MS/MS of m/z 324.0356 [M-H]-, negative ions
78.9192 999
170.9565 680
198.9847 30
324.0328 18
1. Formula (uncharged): C13H16BrN3O2
2. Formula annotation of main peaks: 170.9565 C5H4BrN2-, 78.9192 Br-
3. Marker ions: 78.9192 = bromide
4. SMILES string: c1(NC(=O)C(=O)N(CC)CC(=C)C)cncc(Br)c1
5. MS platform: Bruker timsTOF Pro 2
6. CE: 40 eV
7. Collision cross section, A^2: 168.8
